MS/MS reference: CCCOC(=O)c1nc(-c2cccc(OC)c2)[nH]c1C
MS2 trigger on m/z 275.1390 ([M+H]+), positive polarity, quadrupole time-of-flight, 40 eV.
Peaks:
133.0652 8
134.0606 10
146.0604 9
160.0761 67
172.0637 14 C10H8N2O+
174.0554 16
200.0584 28 C11H8N2O2+
215.0818 100 C12H11N2O2+
